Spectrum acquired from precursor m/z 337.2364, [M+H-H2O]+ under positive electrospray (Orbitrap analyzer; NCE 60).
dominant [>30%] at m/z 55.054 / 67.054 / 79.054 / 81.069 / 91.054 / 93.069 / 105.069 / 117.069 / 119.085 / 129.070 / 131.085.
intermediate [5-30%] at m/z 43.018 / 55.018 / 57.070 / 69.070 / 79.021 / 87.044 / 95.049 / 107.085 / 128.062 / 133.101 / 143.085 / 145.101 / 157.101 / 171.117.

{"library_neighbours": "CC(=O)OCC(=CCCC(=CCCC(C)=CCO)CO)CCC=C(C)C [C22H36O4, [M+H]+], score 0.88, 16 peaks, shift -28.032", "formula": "C20H34O5", "fragments": "131.085 C10H11+, 129.070 C10H9+, 105.069 C8H9+, 93.069 C7H9+, 91.054 C7H7+, 79.054 C6H7+, 67.054 C5H7+, 55.054 C4H7+", "class": "Lipids and lipid-like molecules > Fatty Acyls > Eicosanoids", "smiles": "CCCCCC(O)C=CC1C(O)CC(O)C1CC=CCCCC(=O)O", "name": "(Z)-7-[(1R,3R,5S)-3,5-dihydroxy-2-[(E,3S)-3-hydroxyoct-1-enyl]cyclopentyl]hept-5-enoic acid", "reported_from": "Larix sibirica, Homo sapiens, Allium sativum, Allium cepa, among others"}
